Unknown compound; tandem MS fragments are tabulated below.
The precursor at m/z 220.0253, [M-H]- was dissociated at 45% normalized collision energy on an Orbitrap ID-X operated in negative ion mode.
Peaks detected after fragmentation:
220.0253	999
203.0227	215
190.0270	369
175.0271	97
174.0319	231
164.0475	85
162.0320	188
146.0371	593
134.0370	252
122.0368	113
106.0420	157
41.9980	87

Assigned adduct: [M-H]-. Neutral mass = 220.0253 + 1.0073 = 221.0326 Da.
Mass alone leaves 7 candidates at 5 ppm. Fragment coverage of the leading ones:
C10H7NO5 +0.7 ppm, 84%
C8H9F2NO2S +1.7 ppm, 59%
C5H10F3NO3S -3.5 ppm, 9%
C7H8FNO6 -4.5 ppm, 20%
The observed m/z 146.0371 matches C9H6O2-, which is contained in C10H7NO5 and absent from C8H9F2NO2S.
The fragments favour C10H7NO5 (+0.7 ppm; RDBE 8).
Diagnostic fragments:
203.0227 C10H5NO4-, loss of HO
190.0270 C10H6O4-, loss of nitric oxide (NO)
175.0271 C9H5NO3-, loss of CHO2
174.0319 C10H6O3-, loss of a nitro radical (NO2)
162.0320 C9H6O3-, loss of CNO2
146.0371 C9H6O2-, loss of CNO3
134.0370 C8H6O2-, loss of C2NO3
Give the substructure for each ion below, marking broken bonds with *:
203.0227 *c1ccc2c(C)cc(=O)oc2c1[N+](=O)[O-]
174.0319 *c1c(O)ccc2c(C)cc(=O)oc12
162.0320 *c1cc(=O)oc2c(*)c(O)ccc12
The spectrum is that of 7-Hydroxy-4-methyl-8-nitrocoumarin, C10H7NO5, SMILES Cc1cc(=O)oc2c([N+](=O)[O-])c(O)ccc12.
What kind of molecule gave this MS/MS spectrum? Phenylpropanoids and polyketides / Coumarins and derivatives
